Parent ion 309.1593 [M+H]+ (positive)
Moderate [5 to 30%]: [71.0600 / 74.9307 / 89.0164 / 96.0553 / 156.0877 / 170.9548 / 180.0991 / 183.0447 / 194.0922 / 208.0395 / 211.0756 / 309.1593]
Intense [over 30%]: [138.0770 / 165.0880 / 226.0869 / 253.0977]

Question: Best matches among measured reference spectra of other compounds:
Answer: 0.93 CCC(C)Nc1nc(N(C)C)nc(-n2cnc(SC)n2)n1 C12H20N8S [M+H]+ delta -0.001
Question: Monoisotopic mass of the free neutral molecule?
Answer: 308.1532
Question: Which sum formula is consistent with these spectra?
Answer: C12H20N8S
Question: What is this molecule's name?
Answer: N2-TERT-BUTYL-N4-ETHYL-6-[3-(METHYLSULFANYL)-1H-1,2,4-TRIAZOL-1-YL]-1,3,5-TRIAZINE-2,4-DIAMINE
Question: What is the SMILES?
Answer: CCNc1nc(NC(C)(C)C)nc(-n2cnc(SC)n2)n1
Question: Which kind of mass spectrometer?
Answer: Orbitrap ID-X
Question: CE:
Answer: NCE 45
